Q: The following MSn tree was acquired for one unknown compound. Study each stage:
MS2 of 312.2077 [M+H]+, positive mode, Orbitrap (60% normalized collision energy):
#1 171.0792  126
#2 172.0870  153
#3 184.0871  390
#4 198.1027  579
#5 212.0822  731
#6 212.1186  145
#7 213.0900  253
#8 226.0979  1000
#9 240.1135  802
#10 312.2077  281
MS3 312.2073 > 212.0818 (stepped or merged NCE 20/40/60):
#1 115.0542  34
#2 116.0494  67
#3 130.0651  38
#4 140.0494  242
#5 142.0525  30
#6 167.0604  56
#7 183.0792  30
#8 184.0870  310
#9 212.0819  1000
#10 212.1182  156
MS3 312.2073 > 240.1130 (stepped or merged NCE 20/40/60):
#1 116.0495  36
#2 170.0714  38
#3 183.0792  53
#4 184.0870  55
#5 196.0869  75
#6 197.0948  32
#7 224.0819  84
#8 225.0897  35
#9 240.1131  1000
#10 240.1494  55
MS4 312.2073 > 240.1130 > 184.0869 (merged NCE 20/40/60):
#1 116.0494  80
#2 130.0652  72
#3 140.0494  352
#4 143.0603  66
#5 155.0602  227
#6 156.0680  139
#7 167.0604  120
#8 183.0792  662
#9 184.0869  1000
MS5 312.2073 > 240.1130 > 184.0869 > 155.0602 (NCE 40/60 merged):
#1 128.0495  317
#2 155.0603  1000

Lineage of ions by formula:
C19H26N3O+ -(C7H16)-> C12H10N3O+
C19H26N3O+ -(C5H12)-> C14H14N3O+ -(C3H4O)-> C11H10N3+ -(CH3N)-> C10H7N2+
- Formula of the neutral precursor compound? C19H25N3O
- Which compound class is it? Organoheterocyclic compounds > Pyridines and derivatives > 3-pyridinecarbonitriles
- Best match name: 2-amino-5-butyl-4-(furan-2-yl)-6-pentylpyridine-3-carbonitrile
- Structure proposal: CCCCCc1nc(N)c(C#N)c(-c2ccco2)c1CCCC
